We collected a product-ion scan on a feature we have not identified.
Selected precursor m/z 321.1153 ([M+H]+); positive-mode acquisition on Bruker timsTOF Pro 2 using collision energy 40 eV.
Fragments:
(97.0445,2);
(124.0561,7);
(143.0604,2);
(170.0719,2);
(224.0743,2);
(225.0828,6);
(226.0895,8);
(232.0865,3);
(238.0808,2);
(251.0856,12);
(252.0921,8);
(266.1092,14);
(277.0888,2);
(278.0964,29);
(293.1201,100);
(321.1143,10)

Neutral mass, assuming [M+H]+: 321.1153 - 1.0073 = 320.1080 Da.
Mass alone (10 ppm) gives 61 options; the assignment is C18H13FN4O, error +2.1 ppm, RDBE 14.
Annotated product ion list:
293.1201 C17H14FN4+, loss of carbon monoxide (CO)
226.0895 C14H11FN2+, loss of C4H3N2O
225.0828 C14H10FN2+, loss of C4H4N2O
The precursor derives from 4-fluoro-1-methyl-2-[4-(pyrazin-2-yloxy)phenyl]-1H-1,3-benzodiazole (C18H13FN4O), SMILES Cn1c(-c2ccc(Oc3cnccn3)cc2)nc2c(F)cccc21.
